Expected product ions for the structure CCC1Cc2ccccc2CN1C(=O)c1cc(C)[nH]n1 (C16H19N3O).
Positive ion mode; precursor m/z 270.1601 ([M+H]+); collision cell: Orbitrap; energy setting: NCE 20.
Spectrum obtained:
strong (>30%): 270.160 [C16H20N3O+] 162.128 [C11H16N+] 145.101 [C11H13+]
medium (5-30%): 166.097 [C8H12N3O+] 126.066 [C5H8N3O+] 109.040 [C5H5N2O+]
weak (<5%): 117.070 [C9H9+]
